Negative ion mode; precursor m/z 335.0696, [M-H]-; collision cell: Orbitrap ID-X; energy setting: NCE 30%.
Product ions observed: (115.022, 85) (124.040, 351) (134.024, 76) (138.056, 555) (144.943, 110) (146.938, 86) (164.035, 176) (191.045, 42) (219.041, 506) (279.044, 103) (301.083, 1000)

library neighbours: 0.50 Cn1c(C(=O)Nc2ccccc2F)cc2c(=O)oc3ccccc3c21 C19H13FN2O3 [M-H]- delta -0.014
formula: C15H16N2O5S
fragments: 301.083 C15H13N2O5-; 279.044 C12H11N2O4S-; 219.041 C10H7N2O4-; 164.035 C8H6NO3-; 138.056 C7H8NO2-; 134.024 C7H4NO2-; 124.040 C6H6NO2-; 115.022 C5H7OS-
smiles: CC1SC(C)C(=O)N(CC(=O)Nc2ccc3c(c2)OCO3)C1=O
